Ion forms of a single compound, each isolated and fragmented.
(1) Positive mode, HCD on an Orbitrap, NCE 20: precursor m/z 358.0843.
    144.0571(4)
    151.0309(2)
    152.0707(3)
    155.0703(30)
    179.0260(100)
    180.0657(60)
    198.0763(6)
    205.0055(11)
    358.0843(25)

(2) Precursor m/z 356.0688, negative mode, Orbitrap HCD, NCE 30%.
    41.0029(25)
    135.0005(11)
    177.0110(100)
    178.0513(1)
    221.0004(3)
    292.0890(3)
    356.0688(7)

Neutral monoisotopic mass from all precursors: 357.0770 from 358.0843 as [M+H]+, 357.0761 from 356.0688 as [M-H]-.
Which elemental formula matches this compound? C19H16ClNO4. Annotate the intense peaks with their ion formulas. from the [M+H]+ precursor, 205.0055 C11H6ClO2+; 180.0657 C9H10NO3+; 179.0260 C10H8ClO+. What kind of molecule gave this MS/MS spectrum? Benzenoids > Benzene and substituted derivatives > Anilides. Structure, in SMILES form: COc1cc(NC(=O)c2ccc(-c3ccc(Cl)cc3)o2)cc(OC)c1.
